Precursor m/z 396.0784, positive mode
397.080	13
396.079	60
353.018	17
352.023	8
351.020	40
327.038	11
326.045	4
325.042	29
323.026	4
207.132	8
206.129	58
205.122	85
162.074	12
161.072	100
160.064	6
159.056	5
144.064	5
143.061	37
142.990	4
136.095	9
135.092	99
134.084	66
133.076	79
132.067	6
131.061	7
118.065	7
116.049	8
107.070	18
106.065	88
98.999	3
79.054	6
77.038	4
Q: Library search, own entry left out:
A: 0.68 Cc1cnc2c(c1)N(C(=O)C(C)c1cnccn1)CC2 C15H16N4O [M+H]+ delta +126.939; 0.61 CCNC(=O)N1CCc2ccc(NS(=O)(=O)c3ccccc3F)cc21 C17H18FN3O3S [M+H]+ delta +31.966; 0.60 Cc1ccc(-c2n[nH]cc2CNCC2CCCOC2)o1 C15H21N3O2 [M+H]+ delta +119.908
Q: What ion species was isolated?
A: [M+H]+
Q: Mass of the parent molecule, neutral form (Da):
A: 395.0707
Q: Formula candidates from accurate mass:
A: C17H18ClN3O4S (+1.2 ppm), C13H18ClN3O9 (-5.1 ppm), C13H19F5NO3PS (-8.1 ppm), C20H11F6NO (-8.5 ppm), C11H15F6N5S2 (+9.7 ppm); 186 CHNOPSFCl formulas within 10 ppm
Q: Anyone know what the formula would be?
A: C17H18ClN3O4S
Q: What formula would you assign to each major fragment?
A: 161.072 C9H9N2O+, 135.092 C8H11N2+, 134.084 C8H10N2+, 133.076 C8H9N2+, 106.065 C7H8N+
Q: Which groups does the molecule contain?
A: phenol; aniline nitrogen; sulfonamide; urea; benzene ring; aryl chloride
Q: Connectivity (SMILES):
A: CCNC(=O)N1CCc2ccc(NS(=O)(=O)c3cccc(Cl)c3O)cc21
Q: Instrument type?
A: Bruker timsTOF Pro 2
Q: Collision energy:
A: stepped 20/40/60 eV
Q: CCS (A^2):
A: 181.4
